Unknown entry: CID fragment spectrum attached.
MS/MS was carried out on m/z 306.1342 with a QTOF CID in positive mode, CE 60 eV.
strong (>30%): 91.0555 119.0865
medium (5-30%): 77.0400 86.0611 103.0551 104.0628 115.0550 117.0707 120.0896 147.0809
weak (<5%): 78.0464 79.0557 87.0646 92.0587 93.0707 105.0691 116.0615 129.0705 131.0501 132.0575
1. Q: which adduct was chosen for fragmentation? [M+H]+
2. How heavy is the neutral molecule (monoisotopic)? 305.1263
3. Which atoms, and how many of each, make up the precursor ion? C16H20NO5+
4. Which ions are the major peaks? 119.0865 C9H11+, 117.0707 C9H9+, 115.0550 C9H7+, 104.0628 C8H8+, 103.0551 C8H7+, 91.0555 C7H7+, 86.0611 C4H8NO+, 77.0400 C6H5+
5. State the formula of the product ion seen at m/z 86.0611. C4H8NO+
6. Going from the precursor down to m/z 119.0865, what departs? C7H9NO5
7. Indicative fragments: 91.0555 = benzyl/tropylium; 77.0400 = phenyl
8. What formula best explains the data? C16H19NO5
9. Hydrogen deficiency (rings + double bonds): 8
10. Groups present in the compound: carboxylic acid; amide; benzene ring; morpholine
11. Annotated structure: Cc1cc2c(cc1C)OC(C(=O)N1CCOCC1C(=O)O)C2
